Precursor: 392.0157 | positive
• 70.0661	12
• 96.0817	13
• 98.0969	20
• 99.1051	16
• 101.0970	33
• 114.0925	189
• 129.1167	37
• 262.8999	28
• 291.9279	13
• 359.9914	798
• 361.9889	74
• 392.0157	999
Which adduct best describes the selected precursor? [M+H]+. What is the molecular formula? C14H18BrNO5S. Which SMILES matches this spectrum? COC1CCN(S(=O)(=O)c2ccc(C(=O)O)cc2Br)CC1C. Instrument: Bruker timsTOF Pro 2. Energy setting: 20 eV. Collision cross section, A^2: 174.6.
